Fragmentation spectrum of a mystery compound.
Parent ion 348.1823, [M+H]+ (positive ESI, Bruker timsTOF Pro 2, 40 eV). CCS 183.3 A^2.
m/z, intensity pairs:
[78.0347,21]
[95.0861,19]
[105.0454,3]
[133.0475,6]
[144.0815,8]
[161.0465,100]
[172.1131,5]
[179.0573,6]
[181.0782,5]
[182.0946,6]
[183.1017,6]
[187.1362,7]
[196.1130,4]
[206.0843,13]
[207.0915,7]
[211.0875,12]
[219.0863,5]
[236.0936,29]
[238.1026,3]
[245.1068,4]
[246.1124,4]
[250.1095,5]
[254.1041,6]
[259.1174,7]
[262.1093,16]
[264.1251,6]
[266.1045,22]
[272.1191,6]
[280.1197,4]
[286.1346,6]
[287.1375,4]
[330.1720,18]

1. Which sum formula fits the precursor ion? C20H22N5O+
2. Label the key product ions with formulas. 266.1045 C14H12N5O+, 236.0936 C13H10N5+, 161.0465 C7H5N4O+
3. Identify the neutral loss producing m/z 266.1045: C6H10
4. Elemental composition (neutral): C20H21N5O
5. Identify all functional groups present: amide, benzene ring, pyridine
6. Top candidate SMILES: Cn1nnc2c(C(=O)N3c4ccccc4C4(C)CCCCC34)ccnc21
